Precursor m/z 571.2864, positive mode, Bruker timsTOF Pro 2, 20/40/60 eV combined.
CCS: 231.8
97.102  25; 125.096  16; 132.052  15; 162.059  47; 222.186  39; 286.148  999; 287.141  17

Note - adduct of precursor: [2M+H]+. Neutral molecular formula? C14H23NO3S. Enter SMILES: CC1(C)CCCC1C(=O)N1CC(C2CS(=O)(=O)C2)C1. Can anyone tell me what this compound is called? 3-[1-(2,2-dimethylcyclopentanecarbonyl)azetidin-3-yl]-1lambda6-thietane-1,1-dione.
